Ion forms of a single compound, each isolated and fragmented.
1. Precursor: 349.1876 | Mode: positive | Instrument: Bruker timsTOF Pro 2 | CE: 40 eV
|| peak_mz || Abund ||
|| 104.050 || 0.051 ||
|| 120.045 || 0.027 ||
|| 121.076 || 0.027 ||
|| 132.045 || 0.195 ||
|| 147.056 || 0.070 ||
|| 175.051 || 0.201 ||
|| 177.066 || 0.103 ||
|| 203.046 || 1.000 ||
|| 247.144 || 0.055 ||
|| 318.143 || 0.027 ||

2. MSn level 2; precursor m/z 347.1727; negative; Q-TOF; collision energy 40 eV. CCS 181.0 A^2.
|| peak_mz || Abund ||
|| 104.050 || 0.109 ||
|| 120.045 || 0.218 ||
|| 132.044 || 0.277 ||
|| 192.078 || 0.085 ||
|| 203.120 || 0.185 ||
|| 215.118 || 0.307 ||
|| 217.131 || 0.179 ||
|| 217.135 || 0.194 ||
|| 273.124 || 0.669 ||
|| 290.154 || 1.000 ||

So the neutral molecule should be 348.1803 from 349.1876 as [M+H]+; 348.1800 from 347.1727 as [M-H]-.
FORMULA	C17H24N4O4
FRAGMENTS	from the [M-H]- precursor, 273.124 C15H17N2O3-, 217.135 C13H17N2O-, 215.118 C13H15N2O-, 132.044 C8H6NO-, 120.045 C7H6NO-
SMILES	CNC(=O)NC(=O)CNc1cccc(C(=O)N2CCCC(CO)C2)c1
